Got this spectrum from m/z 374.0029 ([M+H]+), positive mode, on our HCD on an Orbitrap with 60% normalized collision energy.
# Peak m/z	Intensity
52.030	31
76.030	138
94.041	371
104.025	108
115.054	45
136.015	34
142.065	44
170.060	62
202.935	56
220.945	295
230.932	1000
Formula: C17H12INO
Rdbe: 12
Groups: ketone, benzene ring
Smiles: O=C(c1ccc(I)cc1)c1c[nH]cc1-c1ccccc1
Name: (4-iodophenyl)(4-phenyl-1H-pyrrol-3-yl)methanone
